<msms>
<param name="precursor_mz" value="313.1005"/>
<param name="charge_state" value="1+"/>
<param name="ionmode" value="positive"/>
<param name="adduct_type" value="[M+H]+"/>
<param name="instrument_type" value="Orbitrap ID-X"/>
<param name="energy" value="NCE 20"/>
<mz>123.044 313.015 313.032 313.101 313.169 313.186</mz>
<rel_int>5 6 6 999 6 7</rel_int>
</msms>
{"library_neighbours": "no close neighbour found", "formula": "C17H16N2O2S"}
